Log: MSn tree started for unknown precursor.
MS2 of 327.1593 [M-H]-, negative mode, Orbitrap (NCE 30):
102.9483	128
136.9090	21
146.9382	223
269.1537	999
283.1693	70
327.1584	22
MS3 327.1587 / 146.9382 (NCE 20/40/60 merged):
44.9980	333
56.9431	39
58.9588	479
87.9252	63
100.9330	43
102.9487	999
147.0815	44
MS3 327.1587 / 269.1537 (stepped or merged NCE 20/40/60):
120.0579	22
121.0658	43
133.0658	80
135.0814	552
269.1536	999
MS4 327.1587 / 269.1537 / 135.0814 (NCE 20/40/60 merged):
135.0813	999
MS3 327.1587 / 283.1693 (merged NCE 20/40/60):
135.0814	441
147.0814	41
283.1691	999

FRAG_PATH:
C20H23O4-, minus C2H2O2 gives C18H21O2-, minus C9H10O gives C9H11O-
C20H23O4-, minus CO2 gives C19H23O2-
{"formula": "C20H24O4", "name": "Sobetirome", "smiles": "Cc1cc(OCC(=O)O)cc(C)c1Cc1ccc(O)c(C(C)C)c1"}
